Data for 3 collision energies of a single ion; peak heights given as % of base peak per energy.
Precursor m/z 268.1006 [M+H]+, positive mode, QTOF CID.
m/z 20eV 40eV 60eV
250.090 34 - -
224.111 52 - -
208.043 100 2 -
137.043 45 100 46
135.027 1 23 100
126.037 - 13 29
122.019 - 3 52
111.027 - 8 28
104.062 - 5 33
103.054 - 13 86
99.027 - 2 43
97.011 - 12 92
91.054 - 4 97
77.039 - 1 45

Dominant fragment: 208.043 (C10H10NO2S+) at low energy, 135.027 (C8H7S+) at high energy.
{"fragments": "250.090 C13H16NO2S+; 224.111 C12H18NOS+; 208.043 C10H10NO2S+; 137.043 C8H9S+; 135.027 C8H7S+; 126.037 C6H8NS+; 122.019 C7H6S+; 111.027 C6H7S+", "formula": "C13H17NO3S", "smiles": "Cc1ccc(C2C(C(=O)O)CC(=O)N2C(C)C)s1"}
